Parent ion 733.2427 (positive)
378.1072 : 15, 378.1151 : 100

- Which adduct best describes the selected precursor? [2M+Na]+
- Deduce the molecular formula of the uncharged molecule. C15H16F3N5O2
- Instrument: Bruker timsTOF Pro 2
- Energy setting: 40 eV
- Collision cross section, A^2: 261.9
